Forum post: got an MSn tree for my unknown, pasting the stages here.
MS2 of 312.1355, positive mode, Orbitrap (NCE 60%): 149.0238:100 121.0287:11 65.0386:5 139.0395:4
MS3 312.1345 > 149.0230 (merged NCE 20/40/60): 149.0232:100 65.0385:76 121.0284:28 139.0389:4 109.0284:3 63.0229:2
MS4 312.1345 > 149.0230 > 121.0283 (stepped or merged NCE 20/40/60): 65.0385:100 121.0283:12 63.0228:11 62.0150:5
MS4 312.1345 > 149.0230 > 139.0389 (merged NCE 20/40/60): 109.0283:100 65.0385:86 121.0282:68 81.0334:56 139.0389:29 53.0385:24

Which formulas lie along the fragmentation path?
C17H18N3O3+ -(C9H13N3)-> C8H5O3+ -(CO)-> C7H5O2+
Q: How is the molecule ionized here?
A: [M+H]+
Q: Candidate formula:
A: C17H17N3O3
Q: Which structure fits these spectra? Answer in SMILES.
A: O=C(c1ccc2c(c1)OCO2)N1CCC(Nc2cccnc2)C1
